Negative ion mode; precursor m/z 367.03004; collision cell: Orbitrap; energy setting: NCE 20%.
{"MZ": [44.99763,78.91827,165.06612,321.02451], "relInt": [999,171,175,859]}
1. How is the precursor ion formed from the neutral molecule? [M+HCOO]-
2. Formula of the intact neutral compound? C14H15BrN2O2
3. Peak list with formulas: 321.02451 C14H14BrN2O2-, 78.91827 Br-
4. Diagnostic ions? 78.91827 = bromide
5. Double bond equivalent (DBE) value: 8
6. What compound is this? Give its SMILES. Cn1cccc1C(O)CNC(=O)c1ccccc1Br
